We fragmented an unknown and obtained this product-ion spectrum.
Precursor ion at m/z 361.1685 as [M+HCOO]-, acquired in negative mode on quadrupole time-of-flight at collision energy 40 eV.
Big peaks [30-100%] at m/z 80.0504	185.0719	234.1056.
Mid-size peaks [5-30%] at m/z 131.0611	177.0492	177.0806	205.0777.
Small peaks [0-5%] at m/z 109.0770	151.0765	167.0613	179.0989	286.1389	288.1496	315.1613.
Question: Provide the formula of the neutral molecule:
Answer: C17H21FN4O
Question: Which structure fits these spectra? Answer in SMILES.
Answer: N#CC1(CNC(=O)NC2CCN(c3ccccc3F)C2)CCC1
Question: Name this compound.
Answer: 3-[(1-cyanocyclobutyl)methyl]-1-[1-(2-fluorophenyl)pyrrolidin-3-yl]urea
